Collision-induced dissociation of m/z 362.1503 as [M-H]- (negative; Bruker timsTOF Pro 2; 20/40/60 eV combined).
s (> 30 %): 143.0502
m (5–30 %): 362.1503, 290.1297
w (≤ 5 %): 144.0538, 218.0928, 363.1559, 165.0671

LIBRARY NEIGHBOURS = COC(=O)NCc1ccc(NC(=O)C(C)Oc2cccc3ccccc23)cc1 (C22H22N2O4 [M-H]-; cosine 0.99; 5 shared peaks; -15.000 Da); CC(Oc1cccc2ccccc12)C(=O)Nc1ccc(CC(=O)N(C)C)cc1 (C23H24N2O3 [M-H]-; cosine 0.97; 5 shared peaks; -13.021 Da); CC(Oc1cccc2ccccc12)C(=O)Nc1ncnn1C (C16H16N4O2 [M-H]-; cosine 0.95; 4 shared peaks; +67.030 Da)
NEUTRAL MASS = 363.1583
FORMULA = C21H21N3O3
SMILES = CC(Oc1cccc2ccccc12)C(=O)Nc1ccc(CNC(N)=O)cc1
NAME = N-{4-[(carbamoylamino)methyl]phenyl}-2-(naphthalen-1-yloxy)propanamide
